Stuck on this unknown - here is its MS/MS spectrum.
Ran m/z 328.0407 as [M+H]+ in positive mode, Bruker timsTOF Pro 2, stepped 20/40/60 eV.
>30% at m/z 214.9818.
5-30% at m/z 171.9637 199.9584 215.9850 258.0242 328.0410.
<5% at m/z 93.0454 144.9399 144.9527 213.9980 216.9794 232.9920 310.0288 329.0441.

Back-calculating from [M+H]+, 328.0407 - 1.0073 yields a neutral mass of 327.0334 Da.
Elemental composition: C11H14BrN5O2, +1.0 ppm, RDBE 7.
Proposed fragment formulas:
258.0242 C9H13BrN3O+, loss of C2H2N2O
214.9818 C7H8BrN2O+, loss of C4H7N3O
213.9980 C7H9BrN3+, loss of C4H6N2O2
171.9637 C5H5BrN2+, loss of C6H10N3O2
Which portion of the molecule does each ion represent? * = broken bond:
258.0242 *C(C)NC(=O)c1[nH]nc(C(C)C)c1Br
214.9818 *C(=O)c1[nH]nc(C(C)C)c1Br
Everything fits 4-bromo-N-[1-(1,2,4-oxadiazol-3-yl)ethyl]-3-(propan-2-yl)-1H-pyrazole-5-carboxamide, C11H14BrN5O2, SMILES CC(C)c1n[nH]c(C(=O)NC(C)c2ncon2)c1Br.
Alternative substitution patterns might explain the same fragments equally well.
